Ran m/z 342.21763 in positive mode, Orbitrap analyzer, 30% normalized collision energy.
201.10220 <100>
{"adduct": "[M+H]+", "candidate_formulas": "C20H27N3O2 (+0.1 ppm), C17H28FN3O3 (-3.3 ppm), C18H32NO3P (-4.8 ppm); 14 CHNOPSFCl formulas within 5 ppm", "formula": "C20H27N3O2", "fragments": "201.10220 C12H13N2O+", "smiles": "COc1ccc(C(NC(=O)C2CCCCCC2)c2nccn2C)cc1"}
